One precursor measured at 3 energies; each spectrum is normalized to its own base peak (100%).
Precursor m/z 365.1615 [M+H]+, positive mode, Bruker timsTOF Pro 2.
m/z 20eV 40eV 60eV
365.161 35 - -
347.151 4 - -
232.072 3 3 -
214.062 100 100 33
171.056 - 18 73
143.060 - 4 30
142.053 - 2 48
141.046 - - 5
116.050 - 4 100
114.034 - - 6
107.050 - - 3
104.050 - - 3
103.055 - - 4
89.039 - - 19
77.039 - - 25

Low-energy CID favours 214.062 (C11H8N3O2+), whereas high-energy CID favours 116.050 (C8H6N+).
Fragmentation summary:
214.062 C11H8N3O2+; 171.056 C10H7N2O+; 143.060 C9H7N2+; 142.053 C9H6N2+; 116.050 C8H6N+; 89.039 C7H5+; 77.039 C6H5+
Composition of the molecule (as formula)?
C20H20N4O3
Connectivity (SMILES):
CCOc1ccc(NC(=O)c2cc(C(N)=O)n(-c3ccccc3)n2)c(C)c1
